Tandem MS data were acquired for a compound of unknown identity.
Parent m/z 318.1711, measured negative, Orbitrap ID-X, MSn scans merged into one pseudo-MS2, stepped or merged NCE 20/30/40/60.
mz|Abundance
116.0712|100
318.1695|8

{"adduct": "[M-H]-", "formula": "C18H25NO4", "smiles": "CC(C)C(NC(=O)Cc1ccc2c(c1)CCC(C)(C)O2)C(=O)O"}
